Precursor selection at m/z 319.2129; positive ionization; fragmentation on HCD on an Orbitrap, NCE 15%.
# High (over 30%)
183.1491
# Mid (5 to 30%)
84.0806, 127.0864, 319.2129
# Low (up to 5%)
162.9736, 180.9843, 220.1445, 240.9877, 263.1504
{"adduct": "[M+H]+", "precursor_ion": "C17H27N4O2+", "formula": "C17H26N4O2", "smiles": "CC(C)(C)NC(=O)N1CCC(COc2ccc(C3CC3)nn2)C1", "name": "N-tert-butyl-3-{[(6-cyclopropylpyridazin-3-yl)oxy]methyl}pyrrolidine-1-carboxamide"}
